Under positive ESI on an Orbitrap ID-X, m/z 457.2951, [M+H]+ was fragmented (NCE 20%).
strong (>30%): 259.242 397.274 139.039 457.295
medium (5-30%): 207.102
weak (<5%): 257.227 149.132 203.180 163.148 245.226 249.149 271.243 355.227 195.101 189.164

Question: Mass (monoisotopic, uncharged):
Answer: 456.2876
Question: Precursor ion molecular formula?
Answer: C28H41O5+
Question: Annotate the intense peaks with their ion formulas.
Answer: 397.274 C26H37O3+; 259.242 C19H31+; 207.102 C12H15O3+; 139.039 C7H7O3+
Question: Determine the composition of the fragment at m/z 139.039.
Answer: C7H7O3+
Question: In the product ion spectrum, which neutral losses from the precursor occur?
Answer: C2H4O2 (acetic acid) to 397.274
Question: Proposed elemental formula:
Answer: C28H40O5
Question: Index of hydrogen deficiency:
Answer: 9
Question: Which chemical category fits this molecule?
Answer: Organoheterocyclic compounds > Naphthopyrans
Question: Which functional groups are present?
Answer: ester
Question: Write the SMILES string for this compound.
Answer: CC(=O)OC1CCC2(C)C(CCC3(C)C4Cc5c(oc(C)cc5=O)OC4(C)CCC32)C1(C)C
Question: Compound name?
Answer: Chevalone C
